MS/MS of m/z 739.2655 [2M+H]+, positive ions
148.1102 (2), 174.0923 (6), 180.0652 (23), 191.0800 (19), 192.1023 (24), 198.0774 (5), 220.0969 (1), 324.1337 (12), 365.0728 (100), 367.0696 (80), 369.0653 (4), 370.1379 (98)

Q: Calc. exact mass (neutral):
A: 369.1300
Q: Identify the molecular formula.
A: C17H18F3N3O3
Q: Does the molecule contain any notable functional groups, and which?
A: carboxylic acid; amide; benzene ring; pyrazole; trifluoromethyl
Q: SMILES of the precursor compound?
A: Cc1cn(C(C)(C)C(=O)Nc2cccc(CC(=O)O)c2)nc1C(F)(F)F
Q: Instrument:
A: Bruker timsTOF Pro 2
Q: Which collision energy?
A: 20/40/60 eV combined
Q: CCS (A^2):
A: 251.9
